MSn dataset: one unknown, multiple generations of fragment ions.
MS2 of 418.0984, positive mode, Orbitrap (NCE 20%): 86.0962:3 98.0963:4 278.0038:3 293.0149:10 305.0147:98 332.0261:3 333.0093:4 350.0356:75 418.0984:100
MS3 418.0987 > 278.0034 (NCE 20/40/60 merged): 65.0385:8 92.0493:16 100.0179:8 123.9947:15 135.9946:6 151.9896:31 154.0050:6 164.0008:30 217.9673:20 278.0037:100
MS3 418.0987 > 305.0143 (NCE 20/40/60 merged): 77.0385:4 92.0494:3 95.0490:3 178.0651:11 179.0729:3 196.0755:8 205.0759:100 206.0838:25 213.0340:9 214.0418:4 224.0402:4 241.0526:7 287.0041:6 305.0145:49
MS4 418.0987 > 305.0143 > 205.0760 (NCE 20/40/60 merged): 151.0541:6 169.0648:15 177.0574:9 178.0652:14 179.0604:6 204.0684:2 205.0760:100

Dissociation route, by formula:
C20H21ClN3O3S+ -(C7H12N2O)-> C13H9ClNO2S+
C20H21ClN3O3S+ -(C6H11NO)-> C14H10ClN2O2S+ -(ClHO2S)-> C14H9N2+
1. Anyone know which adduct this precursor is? [M+H]+
2. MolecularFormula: C20H20ClN3O3S
3. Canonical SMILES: O=C(CN1N=C(c2ccccc2)c2cc(Cl)ccc2S1(=O)=O)NC1CCCC1
